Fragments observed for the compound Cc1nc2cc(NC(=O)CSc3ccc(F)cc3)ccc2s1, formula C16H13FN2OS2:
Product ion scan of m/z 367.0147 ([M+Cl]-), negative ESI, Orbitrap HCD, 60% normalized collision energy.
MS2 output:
127.0015[100]
141.0174[37]
95.0295[35]
